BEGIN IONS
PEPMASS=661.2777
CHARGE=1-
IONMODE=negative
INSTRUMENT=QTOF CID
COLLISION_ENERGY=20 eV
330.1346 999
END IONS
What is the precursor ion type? [2M-H]-
State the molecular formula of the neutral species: C18H21NO5
What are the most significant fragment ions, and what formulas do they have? 330.1346 C18H20NO5-
